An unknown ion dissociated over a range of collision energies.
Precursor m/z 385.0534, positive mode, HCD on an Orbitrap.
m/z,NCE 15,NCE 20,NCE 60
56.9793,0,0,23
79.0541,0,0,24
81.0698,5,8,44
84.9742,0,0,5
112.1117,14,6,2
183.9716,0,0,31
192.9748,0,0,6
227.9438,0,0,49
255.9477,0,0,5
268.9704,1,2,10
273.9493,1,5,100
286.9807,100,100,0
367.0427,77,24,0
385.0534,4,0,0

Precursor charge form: [M+H]+
Annotated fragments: 367.0427 C17H17Cl2N2OS+, 286.9807 C11H9Cl2N2OS+, 227.9438 C9H4Cl2NS+, 112.1117 C7H14N+, 81.0698 C6H9+, 79.0541 C6H7+
Formula: C17H18Cl2N2O2S
Annotated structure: C1(O)(CN(C)C(=O)c2csc(-c3ccc(Cl)cc3Cl)n2)CCCC1
